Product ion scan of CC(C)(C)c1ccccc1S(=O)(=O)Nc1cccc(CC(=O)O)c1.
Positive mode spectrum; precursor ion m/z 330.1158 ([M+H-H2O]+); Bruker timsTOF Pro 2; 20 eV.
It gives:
| m/z | rel. int. | ion |
|---|---|---|
| 143.086 | 17 |  |
| 246.059 | 96 | C13H12NO2S+ |
| 248.144 | 28 |  |
| 249.151 | 34 |  |
| 274.054 | 100 | C14H12NO3S+ |
| 279.071 | 22 |  |
| 302.121 | 94 | C17H20NO2S+ |
| 330.116 | 28 | C18H20NO3S+ |
Ion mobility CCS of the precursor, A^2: 172.5
